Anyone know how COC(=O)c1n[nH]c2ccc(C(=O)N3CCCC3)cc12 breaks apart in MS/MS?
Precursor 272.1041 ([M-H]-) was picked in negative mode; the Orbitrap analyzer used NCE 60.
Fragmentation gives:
MAJOR: 115.0296 [C7H3N2-], 174.0428 [C9H6N2O2-], 212.0823 [C12H10N3O-]. MODERATE: 89.0266, 116.0376 [C7H4N2-], 117.0452 [C7H5N2-], 119.0247, 130.0527 [C8H6N2-], 143.0250 [C8H3N2O-], 144.0326 [C8H4N2O-], 147.0198, 163.0142, 214.0980 [C12H12N3O-], 242.0923 [C13H12N3O2-], 272.1034 [C14H14N3O3-].
